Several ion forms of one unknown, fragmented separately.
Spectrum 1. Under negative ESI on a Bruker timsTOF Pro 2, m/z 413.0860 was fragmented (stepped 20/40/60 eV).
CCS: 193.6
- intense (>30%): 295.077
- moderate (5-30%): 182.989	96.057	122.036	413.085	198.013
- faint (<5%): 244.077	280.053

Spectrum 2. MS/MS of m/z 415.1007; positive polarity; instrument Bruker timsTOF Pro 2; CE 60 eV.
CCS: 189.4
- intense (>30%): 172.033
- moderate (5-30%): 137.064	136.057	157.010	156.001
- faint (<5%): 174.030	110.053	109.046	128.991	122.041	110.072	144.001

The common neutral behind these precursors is 414.0933 from 413.0860 as [M-H]-; 414.0934 from 415.1007 as [M+H]+.
FORMULA	C17H20ClFN4O3S
FRAGMENTS	from the [M+H]+ precursor, 156.001 C7H4ClFN+; 136.057 C8H7FN+
SMILES	C1CS(=O)(=O)CC1n1nc(C)cc1NC(=O)CN(C)c1ccc(F)c(Cl)c1
